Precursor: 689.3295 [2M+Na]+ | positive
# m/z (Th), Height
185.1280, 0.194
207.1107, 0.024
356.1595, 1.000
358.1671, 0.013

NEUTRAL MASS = 333.1689
FORMULA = C17H23N3O4
SMILES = COc1cc(C#N)ccc1OCC(=O)N(C)CCN1CCOCC1
INSTRUMENT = Bruker timsTOF Pro 2
COLLISION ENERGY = stepped 20/40/60 eV
CCS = 264.8
